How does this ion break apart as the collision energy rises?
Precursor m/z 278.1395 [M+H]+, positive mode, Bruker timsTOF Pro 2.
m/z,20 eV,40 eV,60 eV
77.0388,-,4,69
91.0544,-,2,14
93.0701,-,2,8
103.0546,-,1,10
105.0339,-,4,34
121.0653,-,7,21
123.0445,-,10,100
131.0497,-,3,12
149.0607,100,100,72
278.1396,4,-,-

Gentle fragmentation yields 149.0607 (C9H9O2+) as the main ion, while stronger fragmentation makes 123.0445 (C7H7O2+) the main ion.
FRAGMENTS: 149.0607 C9H9O2+; 131.0497 C9H7O+; 123.0445 C7H7O2+; 121.0653 C8H9O+; 105.0339 C7H5O+; 103.0546 C8H7+; 91.0544 C7H7+; 77.0388 C6H5+
FORMULA: C15H19NO4
SMILES: CN(Cc1ccc2c(c1)OCCO2)CC1(C(=O)O)CC1
